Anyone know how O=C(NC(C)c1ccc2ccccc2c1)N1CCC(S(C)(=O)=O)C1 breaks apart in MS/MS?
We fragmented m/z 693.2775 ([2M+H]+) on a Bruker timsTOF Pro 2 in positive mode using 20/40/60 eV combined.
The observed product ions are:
strong, over 30% | 347.1424 [C18H23N2O3S+]
medium, 5 to 30% | 155.0873; 176.0376 [C6H10NO3S+]
weak, up to 5% | 105.0714
